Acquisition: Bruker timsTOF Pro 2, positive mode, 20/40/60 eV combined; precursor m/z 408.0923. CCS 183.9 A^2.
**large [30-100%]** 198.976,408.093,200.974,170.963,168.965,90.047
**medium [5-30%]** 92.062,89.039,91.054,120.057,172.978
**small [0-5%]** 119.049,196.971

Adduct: [M+H]+
Neutral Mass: 407.0845
Formula: C18H22BrN3O3
Smiles: CCCCn1nc(C(=O)N(C)Cc2cc(Br)ccc2OC)ccc1=O
